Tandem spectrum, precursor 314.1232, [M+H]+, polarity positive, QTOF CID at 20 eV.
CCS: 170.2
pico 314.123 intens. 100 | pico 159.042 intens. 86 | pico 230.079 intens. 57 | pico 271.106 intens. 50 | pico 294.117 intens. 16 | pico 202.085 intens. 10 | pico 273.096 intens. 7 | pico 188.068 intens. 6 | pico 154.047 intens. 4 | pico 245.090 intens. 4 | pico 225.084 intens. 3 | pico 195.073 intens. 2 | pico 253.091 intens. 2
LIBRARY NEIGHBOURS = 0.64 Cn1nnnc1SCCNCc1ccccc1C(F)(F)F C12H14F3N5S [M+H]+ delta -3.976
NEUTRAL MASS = 313.1150
CANDIDATE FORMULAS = C13H14F3N5O (+2.8 ppm), C12H19ClF3N3O (-3.0 ppm), C11H19N7S2 (+5.1 ppm); 36 CHNOPSFCl formulas within 10 ppm
FORMULA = C13H14F3N5O
FRAGMENTS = 294.117 C13H14F2N5O+; 230.079 C11H11F3NO+; 202.085 C10H11F3N+; 188.068 C9H9F3N+; 159.042 C8H6F3+
RDBE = 8
SMILES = Cc1nnnn1CC(=O)N(C)Cc1cccc(C(F)(F)F)c1
